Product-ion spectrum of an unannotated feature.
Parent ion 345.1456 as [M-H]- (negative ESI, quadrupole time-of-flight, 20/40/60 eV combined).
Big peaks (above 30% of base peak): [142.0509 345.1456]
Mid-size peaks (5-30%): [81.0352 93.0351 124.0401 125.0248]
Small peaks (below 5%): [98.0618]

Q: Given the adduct [M-H]-, what is the neutral mass? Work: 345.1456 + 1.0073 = 346.1529 Da.
My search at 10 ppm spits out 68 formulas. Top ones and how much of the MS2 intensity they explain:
C18H22N2O5 0.0 ppm, 100%
C11H22N8O3S -2.0 ppm, 100%
C13H23ClN6O3 +2.5 ppm, 100%
Result: C18H22N2O5 (0.0 ppm, RDBE 9). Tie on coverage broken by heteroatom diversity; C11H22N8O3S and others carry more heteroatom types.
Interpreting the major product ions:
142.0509 C6H8NO3-, loss of C12H13NO2
125.0248 C6H5O3-, loss of C12H16N2O2
124.0401 C6H6NO2-, loss of C12H15NO3
93.0351 C6H5O-, loss of C12H16N2O4
81.0352 C5H5O-, loss of C13H16N2O4
Fragment-to-structure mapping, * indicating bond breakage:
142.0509 *NC(=O)C1CCC1C(=O)O
125.0248 *C(=O)C1CCC1C(=O)O
124.0401 *NC(=O)C1CCC1C(*)=O
93.0351 *Oc1ccccc1
Taken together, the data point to O=C(O)C1CCC1C(=O)NC1CC(=O)N(CCOc2ccccc2)C1 (C18H22N2O5).
